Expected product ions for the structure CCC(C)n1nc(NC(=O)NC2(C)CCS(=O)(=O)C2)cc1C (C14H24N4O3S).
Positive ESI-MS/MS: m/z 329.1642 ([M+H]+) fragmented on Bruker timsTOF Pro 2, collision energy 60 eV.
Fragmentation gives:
ms2 = [(133.032, 4), (124.051, 100), (98.072, 24), (96.056, 17), (81.045, 5)]
Collision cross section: 178.3
